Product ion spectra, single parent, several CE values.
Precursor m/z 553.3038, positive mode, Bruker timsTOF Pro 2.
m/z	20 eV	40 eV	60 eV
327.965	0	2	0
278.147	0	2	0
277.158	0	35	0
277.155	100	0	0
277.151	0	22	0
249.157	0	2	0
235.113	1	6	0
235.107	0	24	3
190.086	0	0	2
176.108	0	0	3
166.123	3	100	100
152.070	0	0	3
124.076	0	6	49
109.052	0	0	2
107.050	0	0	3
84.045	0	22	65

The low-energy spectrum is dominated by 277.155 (C15H21N2O3+), the high-energy spectrum by 166.123 (C10H16NO+).
1. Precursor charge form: [2M+H]+
2. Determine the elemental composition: C15H20N2O3
3. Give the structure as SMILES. Cc1cc(NC(=O)C2CCC(=O)N2)ccc1OC(C)C
